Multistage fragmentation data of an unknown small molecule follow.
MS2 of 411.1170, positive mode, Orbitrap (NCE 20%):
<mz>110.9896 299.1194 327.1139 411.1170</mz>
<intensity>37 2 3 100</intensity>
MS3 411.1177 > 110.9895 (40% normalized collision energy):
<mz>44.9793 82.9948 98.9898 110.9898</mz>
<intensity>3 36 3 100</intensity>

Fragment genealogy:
C22H20FN2O3S+ -(C17H17FN2O2)-> C5H3OS+
Fragmented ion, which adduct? [M+H]+
Based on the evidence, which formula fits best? C22H19FN2O3S
Which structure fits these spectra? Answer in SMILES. s1cccc1C(=O)N1CCc2ccc(NC(=O)COc3ccccc3F)cc2C1
